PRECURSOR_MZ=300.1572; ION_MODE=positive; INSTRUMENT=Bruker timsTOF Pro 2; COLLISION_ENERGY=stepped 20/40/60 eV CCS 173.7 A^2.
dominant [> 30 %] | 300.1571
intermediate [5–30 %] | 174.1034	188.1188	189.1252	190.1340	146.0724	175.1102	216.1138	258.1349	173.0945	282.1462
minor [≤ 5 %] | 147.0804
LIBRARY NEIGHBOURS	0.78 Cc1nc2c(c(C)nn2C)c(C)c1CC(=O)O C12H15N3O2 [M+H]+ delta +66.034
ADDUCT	[M+H]+
CANDIDATE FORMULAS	C14H17N7O (+1.6 ppm), C13H27ClFNOS (+4.5 ppm), C19H19F2N (+4.6 ppm), C9H17F4N7 (+5.9 ppm); 26 CHNOPSFCl formulas within 10 ppm
FORMULA	C14H17N7O
PRECURSOR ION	C14H18N7O+
FRAGMENTS	282.1462 C14H16N7+; 216.1138 C12H14N3O+; 190.1340 C11H16N3+; 188.1188 C11H14N3+; 174.1034 C10H12N3+; 146.0724 C8H8N3+
SMILES	Cc1nn(C)c2nc(C(C)C)cc(C(=O)Nc3nnc[nH]3)c12
